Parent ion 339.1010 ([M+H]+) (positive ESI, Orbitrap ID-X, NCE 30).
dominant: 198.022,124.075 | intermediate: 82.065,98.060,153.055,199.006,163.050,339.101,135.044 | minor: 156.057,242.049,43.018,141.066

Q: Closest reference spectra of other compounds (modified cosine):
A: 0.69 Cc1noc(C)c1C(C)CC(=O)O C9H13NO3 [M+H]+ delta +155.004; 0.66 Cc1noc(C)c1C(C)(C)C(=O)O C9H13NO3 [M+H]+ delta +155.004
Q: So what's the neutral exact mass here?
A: 338.0936
Q: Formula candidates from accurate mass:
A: C15H18N2O5S (+0.2 ppm), C18H15ClN4O (+0.8 ppm), C18H23ClS2 (+2.2 ppm), C12H19FN2O6S (-3.1 ppm); 50 CHNOPSFCl formulas within 5 ppm
Q: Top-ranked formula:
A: C15H18N2O5S
Q: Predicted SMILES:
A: Cc1cc(C(=O)O)ccc1S(=O)(=O)NC(C)c1c(C)noc1C
